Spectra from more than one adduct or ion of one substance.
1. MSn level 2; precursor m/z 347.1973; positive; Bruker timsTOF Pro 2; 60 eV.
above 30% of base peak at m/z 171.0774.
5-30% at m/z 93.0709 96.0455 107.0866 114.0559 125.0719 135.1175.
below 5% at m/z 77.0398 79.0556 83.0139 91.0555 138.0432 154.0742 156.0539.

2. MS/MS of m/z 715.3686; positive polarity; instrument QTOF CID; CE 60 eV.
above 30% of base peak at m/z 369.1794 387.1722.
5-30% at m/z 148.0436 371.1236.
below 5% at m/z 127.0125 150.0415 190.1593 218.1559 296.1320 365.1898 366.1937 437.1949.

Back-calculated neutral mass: 346.1900 from 347.1973 as [M+H]+, 346.1897 from 715.3686 as [2M+Na]+.
FORMULA	C19H26N2O4
FRAGMENTS	from the [M+H]+ precursor, 171.0774 C7H11N2O3+; 135.1175 C10H15+; 125.0719 C6H9N2O+; 107.0866 C8H11+; 93.0709 C7H9+
SMILES	Cn1c(COC(=O)CC23CC4CC(CC(C4)C2)C3)cc(=O)n(C)c1=O
